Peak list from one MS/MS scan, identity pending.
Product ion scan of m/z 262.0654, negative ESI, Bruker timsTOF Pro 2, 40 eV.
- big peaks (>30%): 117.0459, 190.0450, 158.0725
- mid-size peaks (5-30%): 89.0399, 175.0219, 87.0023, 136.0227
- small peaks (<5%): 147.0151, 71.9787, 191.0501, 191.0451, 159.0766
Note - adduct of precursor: [M-H]-. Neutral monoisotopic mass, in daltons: 263.0728. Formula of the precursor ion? C12H12N3O2S-. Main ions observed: 190.0450 C9H8N3S-; 87.0023 C2H3N2S-. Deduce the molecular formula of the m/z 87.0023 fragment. C2H3N2S-. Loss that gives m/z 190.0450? C3H4O2. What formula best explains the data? C12H13N3O2S. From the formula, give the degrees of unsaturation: 8. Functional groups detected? carboxylic acid, aniline nitrogen, benzene ring. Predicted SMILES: CN(CCC(=O)O)c1nnc(-c2ccccc2)s1. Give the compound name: 3-[methyl(5-phenyl-1,3,4-thiadiazol-2-yl)amino]propanoic acid.
